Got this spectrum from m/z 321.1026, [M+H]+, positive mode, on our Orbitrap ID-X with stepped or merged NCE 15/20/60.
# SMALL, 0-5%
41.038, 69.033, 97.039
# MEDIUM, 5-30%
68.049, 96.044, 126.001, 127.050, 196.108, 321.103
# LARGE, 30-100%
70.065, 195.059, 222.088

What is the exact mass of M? 320.0943
Which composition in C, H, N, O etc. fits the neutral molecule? C14H16N4O3S
Diagnostic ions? 70.065 = pyrrolinium (proline/pyrrolidine immonium)
How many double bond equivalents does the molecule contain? 9
Canonical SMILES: COc1nccnc1OC1CCN(C(=O)Nc2cccs2)C1
